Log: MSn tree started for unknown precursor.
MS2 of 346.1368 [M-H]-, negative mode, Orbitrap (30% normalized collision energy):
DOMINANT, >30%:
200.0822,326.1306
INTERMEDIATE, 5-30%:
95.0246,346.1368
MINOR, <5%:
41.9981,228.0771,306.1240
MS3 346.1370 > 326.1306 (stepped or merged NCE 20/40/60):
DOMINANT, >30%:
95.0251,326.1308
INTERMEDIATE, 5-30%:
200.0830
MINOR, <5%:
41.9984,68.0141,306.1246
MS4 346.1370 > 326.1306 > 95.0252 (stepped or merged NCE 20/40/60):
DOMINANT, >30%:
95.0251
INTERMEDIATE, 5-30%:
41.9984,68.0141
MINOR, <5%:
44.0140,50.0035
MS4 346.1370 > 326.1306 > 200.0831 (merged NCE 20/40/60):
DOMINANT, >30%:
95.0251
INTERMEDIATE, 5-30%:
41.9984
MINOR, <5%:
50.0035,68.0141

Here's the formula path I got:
C18H18F2N3O2- -(FH)-> C18H17FN3O2- -(C14H14FNO)-> C4H3N2O-
C18H18F2N3O2- -(FH)-> C18H17FN3O2- -(C7H7FO)-> C11H10N3O-
Q: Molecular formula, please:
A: C18H19F2N3O2
Q: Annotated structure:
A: O=C(Nc1cccc(Cn2cccnc2=O)c1)C1CCCC(F)(F)C1
